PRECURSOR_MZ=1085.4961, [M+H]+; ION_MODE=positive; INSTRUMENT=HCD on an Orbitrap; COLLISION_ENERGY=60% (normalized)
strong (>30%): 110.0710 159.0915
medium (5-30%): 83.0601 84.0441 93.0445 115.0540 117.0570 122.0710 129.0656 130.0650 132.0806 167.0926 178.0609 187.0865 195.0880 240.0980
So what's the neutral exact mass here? 1084.4913. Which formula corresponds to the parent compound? C51H68N14O11S. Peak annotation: 159.0915 C10H11N2+, 132.0806 C9H10N+, 110.0710 C5H8N3+. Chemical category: Organic acids and derivatives / Carboxylic acids and derivatives. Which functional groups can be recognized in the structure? amide; lactam; thioether; benzene ring; indole; imidazole. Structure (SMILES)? CSCCC(NC(=O)C(Cc1ccccc1)NC(=O)C(Cc1cnc[nH]1)NC(=O)CNC(=O)C(NC(=O)C(C)NC(=O)C(Cc1c[nH]c2ccccc12)NC(=O)C(CCC(N)=O)NC(=O)C1CCC(=O)N1)C(C)C)C(N)=O. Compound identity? litorin. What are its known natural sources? Litoria aurea.
